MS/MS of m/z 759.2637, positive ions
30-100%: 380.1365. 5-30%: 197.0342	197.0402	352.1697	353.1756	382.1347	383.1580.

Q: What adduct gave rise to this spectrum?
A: [2M+H]+
Q: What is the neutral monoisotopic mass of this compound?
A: 379.1299
Q: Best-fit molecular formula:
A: C18H22ClN3O4
Q: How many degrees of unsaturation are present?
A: 9
Q: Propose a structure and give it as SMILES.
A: CCCOc1ccc(Cl)cc1C(=O)N1CC(OC)CC1c1nc(C)no1
Q: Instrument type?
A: Bruker timsTOF Pro 2
Q: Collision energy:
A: stepped 20/40/60 eV
Q: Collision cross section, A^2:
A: 253.7
